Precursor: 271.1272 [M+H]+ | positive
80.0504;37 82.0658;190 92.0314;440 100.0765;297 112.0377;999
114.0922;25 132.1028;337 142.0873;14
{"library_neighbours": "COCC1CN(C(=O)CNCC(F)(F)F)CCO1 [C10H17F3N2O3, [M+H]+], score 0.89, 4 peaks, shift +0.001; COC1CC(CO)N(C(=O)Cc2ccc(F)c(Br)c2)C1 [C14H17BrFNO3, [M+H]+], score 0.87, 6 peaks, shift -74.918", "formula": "C10H17F3N2O3", "fragments": "132.1028 C6H14NO2+; 112.0377 C3H5F3N+; 100.0765 C5H10NO+; 92.0314 C3H4F2N+; 82.0658 C5H8N+", "rdbe": "2", "smiles": "COC1CC(CO)N(C(=O)CNCC(F)(F)F)C1", "instrument": "Bruker timsTOF Pro 2", "collision_energy": "40 eV", "ccs": "153.5"}
